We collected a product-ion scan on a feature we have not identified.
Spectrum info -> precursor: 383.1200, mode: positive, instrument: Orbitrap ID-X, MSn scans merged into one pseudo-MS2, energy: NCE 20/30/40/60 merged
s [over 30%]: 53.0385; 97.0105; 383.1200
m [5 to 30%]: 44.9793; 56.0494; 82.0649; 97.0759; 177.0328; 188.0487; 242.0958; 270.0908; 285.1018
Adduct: [M+H]+
Formula: C16H22N4O3S2
Smiles: CCn1cnc(S(=O)(=O)N2CCC(C(=O)NCc3cccs3)CC2)c1
Name: 1-[(1-ETHYL-1H-IMIDAZOL-4-YL)SULFONYL]-N-[(THIOPHEN-2-YL)METHYL]PIPERIDINE-4-CARBOXAMIDE
